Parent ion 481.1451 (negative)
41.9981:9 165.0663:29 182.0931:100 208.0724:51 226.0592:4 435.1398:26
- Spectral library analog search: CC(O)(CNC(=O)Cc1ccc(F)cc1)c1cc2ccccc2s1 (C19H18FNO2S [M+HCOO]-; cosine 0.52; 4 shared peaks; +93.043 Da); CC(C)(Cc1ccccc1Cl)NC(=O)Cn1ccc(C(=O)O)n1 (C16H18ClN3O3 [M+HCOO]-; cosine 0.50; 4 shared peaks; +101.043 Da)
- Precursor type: [M+HCOO]-
- Candidate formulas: C19H19F3N6O3 (-0.4 ppm), C24H22ClFN4O (+0.6 ppm), C11H23F3N8O5S (+1.1 ppm), C22H18F2N6O2 (+2.2 ppm), C24H24N2O4S (+2.8 ppm); 117 CHNOPSFCl formulas within 5 ppm
- So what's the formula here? C19H19F3N6O3
- Label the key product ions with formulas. 435.1398 C19H18F3N6O3-; 208.0724 C9H10N3O3-; 182.0931 C8H12N3O2-; 165.0663 C8H9N2O2-; 41.9981 CNO-
- Compound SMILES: N1C(=O)NC(=O)C12CCCC2CNC(=O)Nc1ccn(-c2cccc(C(F)(F)F)c2)n1
- Which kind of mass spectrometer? Orbitrap ID-X
- Which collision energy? merged NCE 15/20/60
